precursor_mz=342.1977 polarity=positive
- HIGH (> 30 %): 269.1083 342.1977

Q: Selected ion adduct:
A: [M+H]+
Q: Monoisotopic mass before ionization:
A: 341.1903
Q: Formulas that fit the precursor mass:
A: C20H24FN3O (+0.2 ppm), C12H28FN5O3S (+2.2 ppm), C12H31N5O2S2 (-4.4 ppm); 15 CHNOPSFCl formulas within 5 ppm
Q: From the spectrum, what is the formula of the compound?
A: C20H24FN3O
Q: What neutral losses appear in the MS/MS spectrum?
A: C4H11N (diethylamine) to 269.1083
Q: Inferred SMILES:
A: CCN(CC)CCN1C(=O)c2ccccc2NC1c1cccc(F)c1
Q: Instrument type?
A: Orbitrap ID-X
Q: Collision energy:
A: NCE 20%
